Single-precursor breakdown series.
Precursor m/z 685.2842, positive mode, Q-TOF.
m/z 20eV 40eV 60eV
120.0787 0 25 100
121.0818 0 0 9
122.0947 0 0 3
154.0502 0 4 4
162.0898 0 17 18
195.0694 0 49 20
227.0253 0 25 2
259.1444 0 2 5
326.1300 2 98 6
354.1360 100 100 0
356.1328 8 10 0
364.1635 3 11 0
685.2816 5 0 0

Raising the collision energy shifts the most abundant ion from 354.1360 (C16H21N5NaOS+) to 120.0787 (C6H11NNa+).
Precursor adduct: [2M+Na]+
Which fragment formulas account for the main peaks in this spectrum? 354.1360 C16H21N5NaOS+, 162.0898 C8H13NNaO+, 120.0787 C6H11NNa+
Predicted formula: C16H21N5OS
Structure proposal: n1nnn(-c2cccc(C)c2)c1SCC(=O)N1CCC(C)CC1
What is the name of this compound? 2-{[1-(3-methylphenyl)-1H-1,2,3,4-tetrazol-5-yl]sulfanyl}-1-(4-methylpiperidin-1-yl)ethan-1-one
